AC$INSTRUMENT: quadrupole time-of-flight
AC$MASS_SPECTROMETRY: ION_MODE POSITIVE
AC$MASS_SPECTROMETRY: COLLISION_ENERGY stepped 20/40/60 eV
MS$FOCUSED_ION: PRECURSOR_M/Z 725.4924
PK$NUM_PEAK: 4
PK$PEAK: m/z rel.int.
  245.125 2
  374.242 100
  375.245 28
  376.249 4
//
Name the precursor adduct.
[2M+Na]+
Anyone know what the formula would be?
C19H33N3O3
